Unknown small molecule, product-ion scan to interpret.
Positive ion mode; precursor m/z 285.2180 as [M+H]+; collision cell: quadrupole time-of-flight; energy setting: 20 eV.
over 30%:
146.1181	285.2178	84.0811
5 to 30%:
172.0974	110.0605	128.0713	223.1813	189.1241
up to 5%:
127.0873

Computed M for [M+H]+: 285.2180 - 1.0073 = 284.2107
Tolerance 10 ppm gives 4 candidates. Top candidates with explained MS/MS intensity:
C15H28N2O3 +2.6 ppm, 100%
C13H25FN6 -6.2 ppm, 21%
C8H25FN8O2 +8.0 ppm, 55%
Note: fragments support C15H28N2O3 best. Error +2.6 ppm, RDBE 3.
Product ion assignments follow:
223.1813 C13H23N2O+, loss of C2H6O2
189.1241 C8H17N2O3+, loss of C7H12
172.0974 C8H14NO3+, loss of C7H15N
146.1181 C7H16NO2+, loss of C8H13NO
128.0713 C6H10NO2+, loss of C9H19NO
110.0605 C6H8NO+, loss of C9H21NO2
84.0811 C5H10N+, loss of C10H19NO3; tetrahydropyridinium (piperidine type)
Interpreted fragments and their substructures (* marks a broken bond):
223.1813 *C1CCN(C(=O)NC2CCCCCC2)CC1
189.1241 *NC(=O)N1CCC(OCCO)CC1
172.0974 *C(=O)N1CCC(OCCO)CC1
146.1181 *N1CCC(OCCO)CC1
So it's O=C(NC1CCCCCC1)N1CCC(OCCO)CC1, which fits C15H28N2O3.
